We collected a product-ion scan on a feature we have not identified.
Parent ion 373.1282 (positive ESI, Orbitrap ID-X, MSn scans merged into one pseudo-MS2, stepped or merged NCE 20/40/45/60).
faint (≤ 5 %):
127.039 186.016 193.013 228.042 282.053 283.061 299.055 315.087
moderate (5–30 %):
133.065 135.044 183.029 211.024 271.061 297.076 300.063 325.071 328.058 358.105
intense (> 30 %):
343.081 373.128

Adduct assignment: [M+H]+
What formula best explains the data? C20H20O7
Which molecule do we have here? Tangeretin
Structural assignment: COc1ccc(-c2cc(=O)c3c(OC)c(OC)c(OC)c(OC)c3o2)cc1
Which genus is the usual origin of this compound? Citrus
